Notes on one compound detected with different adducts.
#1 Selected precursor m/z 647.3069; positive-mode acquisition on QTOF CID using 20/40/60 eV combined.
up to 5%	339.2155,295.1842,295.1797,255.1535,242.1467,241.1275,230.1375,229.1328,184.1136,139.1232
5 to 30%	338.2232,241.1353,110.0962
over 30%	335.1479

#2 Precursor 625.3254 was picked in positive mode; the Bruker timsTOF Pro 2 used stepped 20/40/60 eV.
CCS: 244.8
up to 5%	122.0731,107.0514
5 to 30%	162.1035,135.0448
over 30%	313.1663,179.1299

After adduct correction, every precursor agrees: 312.1588 from 647.3069 as [2M+Na]+, 312.1591 from 625.3254 as [2M+H]+.
{"formula": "C17H20N4O2", "fragments": "from the [2M+H]+ precursor, 313.1663 C17H21N4O2+; 179.1299 C9H15N4+; 162.1035 C9H12N3+; 135.0448 C8H7O2+; 122.0731 C6H8N3+", "smiles": "Cc1cc(O)ccc1C(=O)NCc1nnc(C2CC2)n1C1CC1"}
